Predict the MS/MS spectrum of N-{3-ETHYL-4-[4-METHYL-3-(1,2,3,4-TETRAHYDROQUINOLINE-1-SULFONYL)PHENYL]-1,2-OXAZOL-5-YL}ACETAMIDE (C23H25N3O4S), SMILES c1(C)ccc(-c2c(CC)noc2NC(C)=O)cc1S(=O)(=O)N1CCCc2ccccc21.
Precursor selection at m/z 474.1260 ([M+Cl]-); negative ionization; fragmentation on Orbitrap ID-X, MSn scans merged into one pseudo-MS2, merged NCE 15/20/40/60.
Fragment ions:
strong (>30%): 242.106
medium (5-30%): 41.998 [CNO-] 116.051 [C8H6N-] 171.056 438.149 [C23H24N3O4S-]
weak (<5%): 58.030 [C2H4NO-] 128.051 142.066 156.082 [C11H10N-] 160.041 203.046 257.094
